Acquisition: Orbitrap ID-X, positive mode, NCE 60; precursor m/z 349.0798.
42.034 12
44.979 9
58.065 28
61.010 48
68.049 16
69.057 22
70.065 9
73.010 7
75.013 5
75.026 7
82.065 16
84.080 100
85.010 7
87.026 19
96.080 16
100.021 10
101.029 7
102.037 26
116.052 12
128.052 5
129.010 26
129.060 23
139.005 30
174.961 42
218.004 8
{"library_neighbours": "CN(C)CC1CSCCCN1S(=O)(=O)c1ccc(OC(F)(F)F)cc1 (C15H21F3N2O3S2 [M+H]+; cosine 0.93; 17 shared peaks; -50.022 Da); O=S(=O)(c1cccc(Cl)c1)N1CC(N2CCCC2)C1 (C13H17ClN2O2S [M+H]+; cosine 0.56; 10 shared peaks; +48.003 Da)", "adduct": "[M+H]+", "neutral_mass": "348.0733", "candidate_formulas": "C12H17FN4O3S2 (-0.3 ppm), C14H21ClN2O2S2 (-2.2 ppm), C9H15F3N4O5S (+2.9 ppm); 59 CHNOPSFCl formulas within 5 ppm", "formula": "C14H21ClN2O2S2", "fragments": "174.961 C6H4ClO2S+; 84.080 C5H10N+; 61.010 C2H5S+", "groups": "tertiary amine, sulfonamide, thioether, benzene ring, aryl chloride", "smiles": "CN(C)CC1CSCCCN1S(=O)(=O)c1cccc(Cl)c1"}
